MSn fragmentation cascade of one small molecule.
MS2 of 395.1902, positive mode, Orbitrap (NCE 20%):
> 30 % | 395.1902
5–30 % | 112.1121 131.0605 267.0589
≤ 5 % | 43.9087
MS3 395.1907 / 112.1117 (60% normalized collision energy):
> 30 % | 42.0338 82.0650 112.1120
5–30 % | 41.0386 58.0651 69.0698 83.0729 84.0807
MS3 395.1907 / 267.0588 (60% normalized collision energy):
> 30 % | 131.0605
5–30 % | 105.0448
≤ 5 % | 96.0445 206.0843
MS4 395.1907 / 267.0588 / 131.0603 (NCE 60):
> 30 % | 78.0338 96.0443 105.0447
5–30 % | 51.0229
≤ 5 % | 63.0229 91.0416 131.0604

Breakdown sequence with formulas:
C22H27N4OS+, minus C15H13N3OS gives C7H14N+
C22H27N4OS+, minus C7H16N2 gives C15H11N2OS+, minus C7H4OS gives C8H7N2+
Which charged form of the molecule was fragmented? [M+H]+. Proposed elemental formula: C22H26N4OS. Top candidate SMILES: CN1CCC(CNC(=O)c2ccccc2SCc2cn3ccccc3n2)CC1.
